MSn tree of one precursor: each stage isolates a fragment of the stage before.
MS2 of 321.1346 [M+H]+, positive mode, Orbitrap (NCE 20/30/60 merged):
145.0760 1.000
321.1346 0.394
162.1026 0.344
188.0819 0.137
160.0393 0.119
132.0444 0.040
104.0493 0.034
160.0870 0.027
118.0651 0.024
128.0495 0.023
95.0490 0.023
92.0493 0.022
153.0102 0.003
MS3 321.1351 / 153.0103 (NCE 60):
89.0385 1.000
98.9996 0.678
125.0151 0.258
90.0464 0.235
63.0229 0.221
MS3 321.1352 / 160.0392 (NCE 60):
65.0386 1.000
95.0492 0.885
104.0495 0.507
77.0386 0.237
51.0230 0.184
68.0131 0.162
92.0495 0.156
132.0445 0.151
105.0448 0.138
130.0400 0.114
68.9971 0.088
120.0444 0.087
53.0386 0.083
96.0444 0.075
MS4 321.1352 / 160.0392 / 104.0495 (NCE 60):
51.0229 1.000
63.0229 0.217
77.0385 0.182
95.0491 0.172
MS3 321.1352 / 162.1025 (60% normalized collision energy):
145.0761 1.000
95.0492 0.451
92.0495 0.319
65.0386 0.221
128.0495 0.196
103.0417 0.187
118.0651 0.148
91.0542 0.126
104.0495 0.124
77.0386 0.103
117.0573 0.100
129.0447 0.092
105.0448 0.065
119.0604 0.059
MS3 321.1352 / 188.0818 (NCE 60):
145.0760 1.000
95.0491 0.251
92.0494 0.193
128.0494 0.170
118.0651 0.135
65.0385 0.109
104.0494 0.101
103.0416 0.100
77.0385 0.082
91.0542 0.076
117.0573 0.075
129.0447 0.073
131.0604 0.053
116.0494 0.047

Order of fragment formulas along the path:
C18H17N4O2+, minus C9H11N3 gives C9H6NO2+, minus C2O2 gives C7H6N+
C18H17N4O2+, minus C9H5NO2 gives C9H12N3+
C18H17N4O2+, minus C8H7NO gives C10H10N3O+
Question: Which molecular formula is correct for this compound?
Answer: C18H16N4O2
Question: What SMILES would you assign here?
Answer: Cn1c(CNC(=O)Cc2noc3ccccc23)nc2ccccc21
